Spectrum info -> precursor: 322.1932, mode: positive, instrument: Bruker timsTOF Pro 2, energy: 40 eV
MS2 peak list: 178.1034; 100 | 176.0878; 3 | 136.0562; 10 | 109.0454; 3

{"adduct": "[M+H]+", "candidate_formulas": "C17H24FN3O2 (+2.1 ppm), C15H29FNO3P (-3.1 ppm), C10H21F2N9O (+6.9 ppm), C15H23F4N3 (+9.7 ppm); 17 CHNOPSFCl formulas within 10 ppm", "formula": "C17H24FN3O2", "precursor_ion": "C17H25FN3O2+", "fragments": "178.1034 C11H13FN+; 136.0562 C8H7FN+; 109.0454 C7H6F+", "rdbe": "7", "smiles": "c1(F)cccc(N2CCCC2)c1CN1CC(OC)CC1C(N)=O", "name": "(2S,4S)-1-{[2-fluoro-6-(pyrrolidin-1-yl)phenyl]methyl}-4-methoxypyrrolidine-2-carboxamide"}
